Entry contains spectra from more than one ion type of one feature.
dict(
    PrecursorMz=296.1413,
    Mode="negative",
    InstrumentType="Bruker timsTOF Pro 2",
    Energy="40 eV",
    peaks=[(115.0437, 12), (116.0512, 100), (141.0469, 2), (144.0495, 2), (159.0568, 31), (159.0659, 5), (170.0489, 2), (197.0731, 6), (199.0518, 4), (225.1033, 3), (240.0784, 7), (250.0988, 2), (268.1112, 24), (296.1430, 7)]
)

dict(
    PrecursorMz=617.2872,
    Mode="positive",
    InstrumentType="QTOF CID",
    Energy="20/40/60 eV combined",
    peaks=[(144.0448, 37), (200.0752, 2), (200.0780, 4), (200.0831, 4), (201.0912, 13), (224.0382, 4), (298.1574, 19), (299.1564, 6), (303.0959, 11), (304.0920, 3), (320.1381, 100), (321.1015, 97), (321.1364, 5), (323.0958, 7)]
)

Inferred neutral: 297.1486 from 296.1413 as [M-H]-, 297.1490 from 617.2872 as [2M+Na]+
Formula	C17H19N3O2
Fragments	from the [2M+Na]+ precursor, 320.1381 C17H19N3NaO2+, 200.0831 C11H10N3O+, 144.0448 C9H6NO+
Smiles	N(C(=O)c1ccc2cc[nH]c2c1)C1CCC(=O)NC12CCC2
